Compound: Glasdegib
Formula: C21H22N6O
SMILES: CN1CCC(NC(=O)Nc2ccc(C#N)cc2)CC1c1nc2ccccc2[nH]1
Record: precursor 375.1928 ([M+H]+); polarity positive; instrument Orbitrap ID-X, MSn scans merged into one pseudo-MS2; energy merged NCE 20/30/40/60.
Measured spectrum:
mz;Abundance
42.0339;14
53.0386;6
65.0385;12
68.0494;8
79.0542;4
80.0494;13
81.0573;13
92.0494;7
94.0651;9
96.0806;100
119.0603;33
257.1402;20
